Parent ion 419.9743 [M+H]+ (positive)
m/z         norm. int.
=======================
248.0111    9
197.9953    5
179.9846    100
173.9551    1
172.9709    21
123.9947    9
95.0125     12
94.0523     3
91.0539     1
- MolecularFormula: C17H11BrClN3O3
- For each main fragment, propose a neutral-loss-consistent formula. 248.0111 C12H7ClNO3+, 179.9846 C8H3ClNO2+, 172.9709 C5H6BrN2+, 123.9947 C6H3ClN+, 95.0125 C5H3O2+
- Any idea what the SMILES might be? O=C(Nc1ccc(Cl)cc1C(=O)Nc1ccc(Br)cn1)c1ccco1
- Instrument: Orbitrap ID-X
- Collision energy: NCE 60%
